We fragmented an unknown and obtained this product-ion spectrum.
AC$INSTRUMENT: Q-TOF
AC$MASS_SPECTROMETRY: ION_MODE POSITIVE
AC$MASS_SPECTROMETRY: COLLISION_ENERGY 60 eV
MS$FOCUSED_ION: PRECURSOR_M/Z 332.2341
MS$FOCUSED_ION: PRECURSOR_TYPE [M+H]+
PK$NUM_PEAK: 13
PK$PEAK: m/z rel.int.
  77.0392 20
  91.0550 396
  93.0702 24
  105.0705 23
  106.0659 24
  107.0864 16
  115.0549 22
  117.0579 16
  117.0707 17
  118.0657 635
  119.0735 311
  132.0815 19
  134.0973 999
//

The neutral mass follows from [M+H]+ as 332.2341 - 1.0073 = 331.2268 Da.
There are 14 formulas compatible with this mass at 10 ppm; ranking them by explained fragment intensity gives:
C19H29N3O2 +2.6 ppm, 100%
C24H29N -9.6 ppm, 100%
C14H27F2N7 -8.4 ppm, 73%
In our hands C19H29N3O2 and C24H29N covered the product ions equally; we went with C19H29N3O2 (+2.6 ppm, RDBE 7).
Fragment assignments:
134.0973 C9H12N+, loss of C10H18N2O2
119.0735 C8H9N+, loss of C11H21N2O2
118.0657 C8H8N+, loss of C11H22N2O2
91.0550 C7H7+, loss of C12H23N3O2; benzyl/tropylium
Substructure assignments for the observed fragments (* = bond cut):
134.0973 *Cc1ccccc1N(C)C
119.0735 *c1ccccc1N(C)C
118.0657 *c1ccccc1N(C)C
91.0550 *Cc1ccccc1*
Answer: 2-{[(2S,4S)-4-methoxy-2-(pyrrolidine-1-carbonyl)pyrrolidin-1-yl]methyl}-N,N-dimethylaniline; C19H29N3O2; COC1CC(C(=O)N2CCCC2)N(Cc2ccccc2N(C)C)C1
